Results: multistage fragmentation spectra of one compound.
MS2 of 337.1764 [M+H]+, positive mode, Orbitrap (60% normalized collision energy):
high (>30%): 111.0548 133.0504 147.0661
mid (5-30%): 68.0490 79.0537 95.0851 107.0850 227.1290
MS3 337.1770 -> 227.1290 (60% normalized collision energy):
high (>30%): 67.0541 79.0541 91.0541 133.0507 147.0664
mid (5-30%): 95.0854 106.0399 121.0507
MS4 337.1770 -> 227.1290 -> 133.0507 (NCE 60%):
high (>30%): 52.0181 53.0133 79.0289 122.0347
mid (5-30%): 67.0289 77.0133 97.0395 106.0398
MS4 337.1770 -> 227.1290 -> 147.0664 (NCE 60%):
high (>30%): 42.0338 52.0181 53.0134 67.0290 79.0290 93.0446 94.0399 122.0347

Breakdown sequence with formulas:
C18H21N6O+ -(C5H6N2O)-> C13H15N4+ -(C7H10)-> C6H5N4+
C18H21N6O+ -(C5H6N2O)-> C13H15N4+ -(C6H8)-> C7H7N4+
Which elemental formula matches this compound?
C18H20N6O
Deduced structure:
Cc1ccnc(OCC23CCCC2CN(c2nccc(C#N)n2)C3)n1
What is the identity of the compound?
2-(3a-{[(4-methylpyrimidin-2-yl)oxy]methyl}-octahydrocyclopenta[c]pyrrol-2-yl)pyrimidine-4-carbonitrile
